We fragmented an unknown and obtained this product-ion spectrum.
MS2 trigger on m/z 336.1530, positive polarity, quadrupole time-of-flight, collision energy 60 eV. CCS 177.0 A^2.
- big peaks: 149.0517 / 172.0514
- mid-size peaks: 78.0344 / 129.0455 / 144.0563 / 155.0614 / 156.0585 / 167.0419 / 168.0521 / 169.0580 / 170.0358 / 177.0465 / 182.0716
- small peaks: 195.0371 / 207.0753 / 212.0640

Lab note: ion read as [M+H]+, so M = 336.1530 - 1.0073 = 335.1457 Da.
43 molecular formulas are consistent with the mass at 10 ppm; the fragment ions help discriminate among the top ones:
C10H19F2N9S +1.5 ppm, 88%
C18H23FNO2P +2.0 ppm, 99%
C17H22FN3OS -3.1 ppm, 89%
C17H19F2N3O2 +3.6 ppm, 100%
C15H27FNO2PS -8.0 ppm, 89%
On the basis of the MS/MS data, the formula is C17H19F2N3O2 (+3.6 ppm; 9 rings and double bonds).
Assign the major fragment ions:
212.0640 C9H8F2N3O+, loss of C8H12O
195.0371 C9H5F2N2O+, loss of C8H15NO
182.0716 C11H8N3+, loss of C6H12F2O2
169.0580 C8H7F2N2+, loss of C9H13NO2
168.0521 C8H6F2N2+, loss of C9H14NO2
167.0419 C8H5F2N2+, loss of C9H15NO2
78.0344 C5H4N+, loss of C12H16F2N2O2
It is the C17H19F2N3O2 compound drawn as O=C(NCC1(C2(O)CCC2)CC1)c1c(C(F)F)nc2ccccn12.
